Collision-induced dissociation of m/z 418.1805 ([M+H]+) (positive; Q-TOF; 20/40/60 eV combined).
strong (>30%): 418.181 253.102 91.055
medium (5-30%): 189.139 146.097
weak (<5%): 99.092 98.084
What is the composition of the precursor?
C21H28N3O4S+
Can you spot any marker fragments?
91.055 = benzyl/tropylium
Deduce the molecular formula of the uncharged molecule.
C21H27N3O4S
RDBE:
10
Tentative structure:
COc1ccccc1NC(=O)CCN1CCN(S(=O)(=O)Cc2ccccc2)CC1
